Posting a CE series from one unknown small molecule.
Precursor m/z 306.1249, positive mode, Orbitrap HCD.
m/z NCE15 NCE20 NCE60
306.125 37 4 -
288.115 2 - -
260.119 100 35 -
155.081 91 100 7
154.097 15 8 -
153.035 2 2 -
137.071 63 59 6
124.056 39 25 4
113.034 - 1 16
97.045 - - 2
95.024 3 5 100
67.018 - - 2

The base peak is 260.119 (C14H15FN3O+) when the collision energy is low and 95.024 (C4H3N2O+) when it is high.
ADDUCT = [M+H]+
FORMULA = C15H16FN3O3
SMILES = CC(C)n1ccc(C(=O)NC(C(=O)O)c2ccccc2F)n1
